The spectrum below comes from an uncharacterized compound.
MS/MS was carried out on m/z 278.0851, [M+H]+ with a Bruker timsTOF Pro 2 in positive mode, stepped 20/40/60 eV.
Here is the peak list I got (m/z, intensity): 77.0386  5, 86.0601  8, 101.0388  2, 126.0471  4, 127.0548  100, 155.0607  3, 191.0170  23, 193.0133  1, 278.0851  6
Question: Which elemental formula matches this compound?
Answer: C14H15NO3S
Question: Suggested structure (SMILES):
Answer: O=S(=O)(c1ccc2ccccc2c1)N1CCOCC1
